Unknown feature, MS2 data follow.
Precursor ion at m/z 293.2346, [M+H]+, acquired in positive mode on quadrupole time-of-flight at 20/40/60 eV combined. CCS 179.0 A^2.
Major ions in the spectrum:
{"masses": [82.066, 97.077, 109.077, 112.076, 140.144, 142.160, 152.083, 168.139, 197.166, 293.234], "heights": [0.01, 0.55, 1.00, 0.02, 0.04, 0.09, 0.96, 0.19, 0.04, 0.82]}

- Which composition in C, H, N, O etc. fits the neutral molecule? C16H28N4O
- Annotated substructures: urea, piperidine, pyrazole
- Proposed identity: N-[(1,5-dimethyl-1H-pyrazol-4-yl)methyl]-2-(2-methylpropyl)piperidine-1-carboxamide
- Annotation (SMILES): Cc1c(CNC(=O)N2CCCCC2CC(C)C)cnn1C
